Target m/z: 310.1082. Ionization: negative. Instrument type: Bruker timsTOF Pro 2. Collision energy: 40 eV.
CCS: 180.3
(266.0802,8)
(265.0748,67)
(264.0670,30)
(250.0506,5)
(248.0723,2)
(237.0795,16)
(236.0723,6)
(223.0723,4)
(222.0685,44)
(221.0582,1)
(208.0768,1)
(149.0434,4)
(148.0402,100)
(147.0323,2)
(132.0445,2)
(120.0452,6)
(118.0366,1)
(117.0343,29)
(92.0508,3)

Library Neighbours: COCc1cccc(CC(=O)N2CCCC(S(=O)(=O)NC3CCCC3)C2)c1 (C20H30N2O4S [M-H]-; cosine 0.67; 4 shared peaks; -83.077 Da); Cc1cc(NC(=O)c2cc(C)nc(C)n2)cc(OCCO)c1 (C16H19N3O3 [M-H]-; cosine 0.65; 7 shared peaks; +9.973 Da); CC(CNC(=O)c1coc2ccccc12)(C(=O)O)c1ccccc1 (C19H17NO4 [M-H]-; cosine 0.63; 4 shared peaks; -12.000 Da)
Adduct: [M-H]-
Neutral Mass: 311.1158
Candidate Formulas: C18H17NO4 (-0.9 ppm), C13H18ClN5O2 (+1.8 ppm), C19H18FNS (+3.5 ppm), C9H22N5O3PS (-8.4 ppm), C8H16ClF2N9 (-9.8 ppm); 42 CHNOPSFCl formulas within 10 ppm
Formula: C18H17NO4
Groups: amide, alcohol, benzene ring, furan
Smiles: Cc1cc(NC(=O)c2coc3ccccc23)ccc1OCCO
